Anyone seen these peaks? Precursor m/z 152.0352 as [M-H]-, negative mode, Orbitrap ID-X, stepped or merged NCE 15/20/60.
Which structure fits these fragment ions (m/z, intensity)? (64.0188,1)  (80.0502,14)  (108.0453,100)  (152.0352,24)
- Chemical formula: C7H7NO3
- Suggested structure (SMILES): Cc1cc(C(=O)O)cc(=O)[nH]1
